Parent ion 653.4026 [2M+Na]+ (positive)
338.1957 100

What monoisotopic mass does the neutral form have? 315.2059. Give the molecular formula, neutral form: C17H25N5O. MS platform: Bruker timsTOF Pro 2. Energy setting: 20 eV. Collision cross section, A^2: 273.4.
